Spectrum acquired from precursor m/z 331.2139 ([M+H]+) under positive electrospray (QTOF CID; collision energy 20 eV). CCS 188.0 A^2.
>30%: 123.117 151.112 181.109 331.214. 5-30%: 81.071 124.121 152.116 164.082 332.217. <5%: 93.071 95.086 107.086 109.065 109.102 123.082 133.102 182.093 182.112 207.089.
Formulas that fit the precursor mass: C13H29F3N4S (+0.4 ppm), C18H26N4O2 (+3.2 ppm), C15H30N4O2S (-7.0 ppm); 19 CHNOPSFCl formulas within 10 ppm
Neutral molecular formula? C18H26N4O2
The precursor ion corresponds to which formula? C18H27N4O2+
What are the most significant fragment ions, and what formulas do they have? 207.089 C9H11N4O2+; 181.109 C8H13N4O+; 164.082 C8H10N3O+; 151.112 C10H15O+; 123.117 C9H15+; 109.102 C8H13+; 109.065 C7H9O+; 81.071 C6H9+
Resolved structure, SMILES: CC(C)=CC1C(C(=O)NC2CCN(c3ncc[nH]c3=O)C2)C1(C)C
